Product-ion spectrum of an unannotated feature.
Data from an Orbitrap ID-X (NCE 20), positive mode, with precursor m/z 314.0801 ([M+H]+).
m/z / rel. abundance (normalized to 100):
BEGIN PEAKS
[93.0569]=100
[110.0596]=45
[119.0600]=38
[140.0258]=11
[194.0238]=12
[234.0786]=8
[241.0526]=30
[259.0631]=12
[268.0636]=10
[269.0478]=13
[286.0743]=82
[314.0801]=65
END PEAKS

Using [M+H]+, the arithmetic 314.0801 - 1.0073 gives 313.0728 Da for M.
Formula: C15H12ClN5O, -0.7 ppm, RDBE 12 (one of 30 candidates at 5 ppm).
Fragment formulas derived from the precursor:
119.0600 C7H7N2+, loss of C8H6ClN3O
93.0569 C6H7N+, loss of C9H6ClN4O
Portions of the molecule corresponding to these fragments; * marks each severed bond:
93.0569 *Cc1ccccn1
So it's n1nc(C(=O)NCc2ccccn2)cn1-c1cccc(Cl)c1, which fits C15H12ClN5O.
